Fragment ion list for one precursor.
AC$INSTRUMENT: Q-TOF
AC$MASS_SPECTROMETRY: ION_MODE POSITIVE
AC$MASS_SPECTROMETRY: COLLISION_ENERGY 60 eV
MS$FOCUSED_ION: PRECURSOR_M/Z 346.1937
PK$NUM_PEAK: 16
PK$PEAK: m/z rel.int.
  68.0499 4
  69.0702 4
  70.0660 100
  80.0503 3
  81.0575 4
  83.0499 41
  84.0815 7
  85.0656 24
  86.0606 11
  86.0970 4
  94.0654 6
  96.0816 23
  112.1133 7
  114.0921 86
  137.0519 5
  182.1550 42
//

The [M+H]+ assignment implies a neutral mass of 346.1937 - 1.0073 = 345.1864 Da.
Formula: C19H24FN3O2, +3.4 ppm, RDBE 9 (one of 38 candidates at 10 ppm).
Working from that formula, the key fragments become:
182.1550 C11H20NO+, loss of C8H5FN2O
114.0921 C6H12NO+, loss of C13H13FN2O
112.1133 C7H14N+, loss of C12H11FN2O2
96.0816 C6H10N+, loss of C13H15FN2O2
85.0656 C5H9O+, loss of C14H16FN3O
83.0499 C5H7O+, loss of C14H18FN3O
70.0660 C4H8N+, loss of C15H17FN2O2
Pieces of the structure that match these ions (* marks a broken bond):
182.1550 *CN(CC1CCCO1)C1CCCC1
114.0921 *CN(*)CC1CCCO1
112.1133 *CN(C*)C1CCCC1
85.0656 *CC1CCCO1
Best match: Fc1ccccc1-c1noc(CN(CC2CCCO2)C2CCCC2)n1 [C19H24FN3O2]
